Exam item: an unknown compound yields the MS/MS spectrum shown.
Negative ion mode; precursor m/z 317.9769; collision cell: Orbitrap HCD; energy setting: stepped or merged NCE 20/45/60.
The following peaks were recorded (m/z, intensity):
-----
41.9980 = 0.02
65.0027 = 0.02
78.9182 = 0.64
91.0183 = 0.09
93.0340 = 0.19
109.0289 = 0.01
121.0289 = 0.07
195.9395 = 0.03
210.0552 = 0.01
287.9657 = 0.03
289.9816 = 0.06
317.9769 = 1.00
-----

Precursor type [M-H]-; M(neutral) = 317.9769 + 1.0073 = 318.9842 Da.
The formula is C14H10BrNO3 (-0.7 ppm, RDBE 10).
Assign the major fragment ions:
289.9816 C13H9BrNO2-, loss of carbon monoxide (CO)
287.9657 C13H7BrNO2-, loss of formaldehyde (CH2O)
121.0289 C7H5O2-, loss of C7H4BrNO
93.0340 C6H5O-, loss of C8H4BrNO2
91.0183 C6H3O-, loss of C8H6BrNO2
78.9182 Br-, loss of C14H9NO3; bromide
These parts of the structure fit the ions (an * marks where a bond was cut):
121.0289 *c1ccc2c(c1)OCO2
Spectrum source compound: c1cc(Br)cc(NC(=O)c2ccc3c(c2)OCO3)c1, C14H10BrNO3.
